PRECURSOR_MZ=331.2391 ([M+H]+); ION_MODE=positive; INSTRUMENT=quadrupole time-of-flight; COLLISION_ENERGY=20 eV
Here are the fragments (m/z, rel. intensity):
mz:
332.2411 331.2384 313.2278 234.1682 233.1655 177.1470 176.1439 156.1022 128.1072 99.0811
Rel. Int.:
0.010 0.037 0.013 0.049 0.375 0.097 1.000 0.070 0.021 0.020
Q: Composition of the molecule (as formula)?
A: C20H30N2O2
Q: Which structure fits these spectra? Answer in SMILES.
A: Cc1ccccc1C1CCN(C(=O)CNC(=O)CC(C)(C)C)CC1
Q: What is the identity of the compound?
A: 3,3-dimethyl-N-{2-[4-(2-methylphenyl)piperidin-1-yl]-2-oxoethyl}butanamide
